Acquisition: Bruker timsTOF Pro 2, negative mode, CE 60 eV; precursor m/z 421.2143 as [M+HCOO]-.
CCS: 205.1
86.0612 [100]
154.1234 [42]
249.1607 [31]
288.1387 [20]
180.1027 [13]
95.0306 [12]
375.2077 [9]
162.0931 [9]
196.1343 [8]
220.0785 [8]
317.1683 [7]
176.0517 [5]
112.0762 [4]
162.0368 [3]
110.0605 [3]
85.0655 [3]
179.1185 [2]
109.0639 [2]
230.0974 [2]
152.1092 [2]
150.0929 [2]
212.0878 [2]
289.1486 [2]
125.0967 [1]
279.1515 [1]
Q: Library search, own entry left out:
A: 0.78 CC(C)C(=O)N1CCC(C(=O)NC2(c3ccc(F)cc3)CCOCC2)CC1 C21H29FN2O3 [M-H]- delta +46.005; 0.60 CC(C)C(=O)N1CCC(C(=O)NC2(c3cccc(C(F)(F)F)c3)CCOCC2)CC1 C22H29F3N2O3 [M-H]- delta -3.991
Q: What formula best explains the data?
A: C21H29FN2O3
Q: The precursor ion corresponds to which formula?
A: C22H30FN2O5-
Q: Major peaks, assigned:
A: 249.1607 C14H21N2O2-; 154.1234 C9H16NO-; 86.0612 C4H8NO-
Q: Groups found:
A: amide, benzene ring, piperidine, aryl fluoride
Q: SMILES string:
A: CC(C)C(=O)N1CCC(C(=O)NC2(c3cccc(F)c3)CCOCC2)CC1
